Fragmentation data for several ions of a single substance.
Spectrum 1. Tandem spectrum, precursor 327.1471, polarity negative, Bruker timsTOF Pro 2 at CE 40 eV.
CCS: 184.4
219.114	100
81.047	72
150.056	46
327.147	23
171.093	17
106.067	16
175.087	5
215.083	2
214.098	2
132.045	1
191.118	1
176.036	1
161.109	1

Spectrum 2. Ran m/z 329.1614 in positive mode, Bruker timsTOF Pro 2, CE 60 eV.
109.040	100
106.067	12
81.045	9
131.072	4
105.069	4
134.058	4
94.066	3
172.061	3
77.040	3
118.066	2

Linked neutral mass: 328.1544 from 327.1471 as [M-H]-; 328.1541 from 329.1614 as [M+H]+
formula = C17H20N4O3
fragments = from the [M+H]+ precursor, 109.040 C5H5N2O+; 106.067 C7H8N+; 81.045 C4H5N2+
smiles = Cc1ccc(NC(=O)c2nc[nH]c2C)cc1C(=O)N1CCOCC1
